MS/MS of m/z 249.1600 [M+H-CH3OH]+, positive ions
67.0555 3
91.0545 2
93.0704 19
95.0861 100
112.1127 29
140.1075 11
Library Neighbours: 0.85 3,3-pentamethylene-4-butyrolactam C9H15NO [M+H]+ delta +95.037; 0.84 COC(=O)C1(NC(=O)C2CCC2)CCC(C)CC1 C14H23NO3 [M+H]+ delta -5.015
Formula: C15H24N2O3
Precursor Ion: C14H21N2O2+
Fragments: 140.1075 C8H14NO+; 112.1127 C7H14N+; 95.0861 C7H11+; 93.0704 C7H9+
Groups: ester; methoxy; urea
Smiles: COC(=O)C1(CNC(=O)NC2CC=CC2)CCCCC1
Instrument: Bruker timsTOF Pro 2
Collision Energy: 40 eV
Ccs: 158.6
